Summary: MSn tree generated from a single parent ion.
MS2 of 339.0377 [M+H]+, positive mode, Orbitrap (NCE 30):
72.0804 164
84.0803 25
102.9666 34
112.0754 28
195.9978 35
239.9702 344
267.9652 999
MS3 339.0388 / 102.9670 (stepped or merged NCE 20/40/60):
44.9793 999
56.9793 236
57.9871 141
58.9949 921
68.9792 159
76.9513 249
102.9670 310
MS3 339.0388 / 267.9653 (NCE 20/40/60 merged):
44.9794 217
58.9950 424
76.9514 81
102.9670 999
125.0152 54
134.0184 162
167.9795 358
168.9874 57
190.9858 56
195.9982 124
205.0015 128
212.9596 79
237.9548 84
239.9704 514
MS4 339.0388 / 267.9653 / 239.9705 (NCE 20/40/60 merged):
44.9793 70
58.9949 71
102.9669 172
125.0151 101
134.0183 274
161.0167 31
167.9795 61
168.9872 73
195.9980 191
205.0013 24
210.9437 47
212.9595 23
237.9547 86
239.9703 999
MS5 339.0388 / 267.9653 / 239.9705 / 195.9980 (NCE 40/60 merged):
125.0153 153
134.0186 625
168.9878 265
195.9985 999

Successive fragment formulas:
C15H16ClN2OS2+, minus C4H9N gives C11H7ClNOS2+, minus CO gives C10H7ClNS2+, minus CS gives C9H7ClNS+
FORMULA	C15H15ClN2OS2
SMILES	O=C(CSc1nc(-c2ccc(Cl)cc2)cs1)N1CCCC1
